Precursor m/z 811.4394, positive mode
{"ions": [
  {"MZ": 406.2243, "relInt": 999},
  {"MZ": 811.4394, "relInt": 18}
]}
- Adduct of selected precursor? [2M+H]+
- What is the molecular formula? C23H27N5O2
- Formula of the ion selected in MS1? C46H55N10O4+
- Assign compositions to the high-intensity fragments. 406.2243 C23H28N5O2+
- Instrument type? Bruker timsTOF Pro 2
- Which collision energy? 20 eV
- CCS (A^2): 283.7
